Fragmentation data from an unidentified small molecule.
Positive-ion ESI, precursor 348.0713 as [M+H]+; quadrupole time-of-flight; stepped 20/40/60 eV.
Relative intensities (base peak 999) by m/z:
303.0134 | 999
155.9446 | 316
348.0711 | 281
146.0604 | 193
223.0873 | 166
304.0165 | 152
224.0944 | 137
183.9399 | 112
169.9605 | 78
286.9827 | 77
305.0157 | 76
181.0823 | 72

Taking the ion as [M+H]+, the neutral mass is 348.0713 - 1.0073 = 347.0640 Da.
Allowing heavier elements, C16H18BrN3O fits at +2.0 ppm (RDBE 9).
So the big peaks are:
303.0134 C14H12BrN2O+, loss of dimethylamine or ethylamine (C2H7N)
286.9827 C13H8BrN2O+, loss of C3H11N
224.0944 C14H12N2O+, loss of C2H7BrN
223.0873 C14H11N2O+, loss of C2H8BrN
183.9399 C6H3BrNO+, loss of C10H16N2
155.9446 C5H3BrN+, loss of C11H16N2O
146.0604 C9H8NO+, loss of C7H11BrN2
These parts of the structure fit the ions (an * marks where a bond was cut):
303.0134 *Cc1cc(C)cc(NC(=O)c2ncccc2Br)c1
286.9827 *c1cc(C)cc(NC(=O)c2ncccc2Br)c1
224.0944 *Cc1cc(C)cc(NC(=O)c2ncccc2*)c1
223.0873 *Cc1cc(C)cc(NC(=O)c2ncccc2*)c1
Taken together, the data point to CN(C)Cc1cc(C)cc(NC(=O)c2ncccc2Br)c1 (C16H18BrN3O).
